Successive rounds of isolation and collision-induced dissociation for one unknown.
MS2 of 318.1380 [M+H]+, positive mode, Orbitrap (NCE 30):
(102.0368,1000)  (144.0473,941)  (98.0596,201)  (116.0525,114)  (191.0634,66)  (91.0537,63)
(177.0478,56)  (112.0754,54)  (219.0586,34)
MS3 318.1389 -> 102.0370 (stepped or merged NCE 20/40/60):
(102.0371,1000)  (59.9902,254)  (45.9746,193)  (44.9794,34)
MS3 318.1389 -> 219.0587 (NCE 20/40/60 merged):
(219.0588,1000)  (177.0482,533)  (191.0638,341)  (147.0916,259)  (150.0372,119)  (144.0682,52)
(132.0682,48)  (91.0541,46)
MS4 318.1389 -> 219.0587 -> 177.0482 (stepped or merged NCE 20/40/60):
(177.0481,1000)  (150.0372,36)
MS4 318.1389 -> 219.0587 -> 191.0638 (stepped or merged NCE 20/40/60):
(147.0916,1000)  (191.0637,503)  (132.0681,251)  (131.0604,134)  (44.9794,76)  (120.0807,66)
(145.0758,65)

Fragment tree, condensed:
C15H20N5OS+ -(C11H12N4O)-> C4H8NS+
Q: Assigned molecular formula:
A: C15H19N5OS
Q: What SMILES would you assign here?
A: Cc1ccc(-n2nnnc2SCC(=O)N2CCCC2)cc1C
Q: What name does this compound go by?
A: 2-[1-(3,4-dimethylphenyl)tetrazol-5-yl]sulfanyl-1-pyrrolidin-1-ylethanone
